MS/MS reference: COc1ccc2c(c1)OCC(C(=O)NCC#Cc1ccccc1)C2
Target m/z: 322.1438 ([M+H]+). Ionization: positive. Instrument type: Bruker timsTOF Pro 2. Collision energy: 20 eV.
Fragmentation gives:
322.1446, 100 <C20H20NO3+>;
133.0652, 73 <C9H9O+>;
186.0918, 18 <C12H12NO+>;
191.0707, 12 <C11H11O3+>;
190.0867, 11 <C11H12NO2+>;
163.0756, 11 <C10H11O2+>;
220.0973, 9 <C12H14NO3+>;
132.0813, 3 <C9H10N+>
Ion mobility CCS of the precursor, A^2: 179.8
